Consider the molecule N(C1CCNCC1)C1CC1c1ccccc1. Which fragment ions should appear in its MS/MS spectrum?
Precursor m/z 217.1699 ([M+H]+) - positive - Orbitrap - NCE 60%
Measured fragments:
91.054/1000
56.049/670
55.054/477
84.081/244
58.065/169
42.034/76
117.070/65
82.065/45
115.054/43
44.049/35
67.054/30
70.065/23
